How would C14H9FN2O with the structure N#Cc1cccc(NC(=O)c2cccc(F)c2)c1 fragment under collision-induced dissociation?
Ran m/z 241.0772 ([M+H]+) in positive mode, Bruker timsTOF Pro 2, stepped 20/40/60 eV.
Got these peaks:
- Large (over 30%): 95.0295,123.0245
- Medium (5 to 30%): 74.0150,75.0228,145.0396,241.0774
- Small (up to 5%): 117.0453
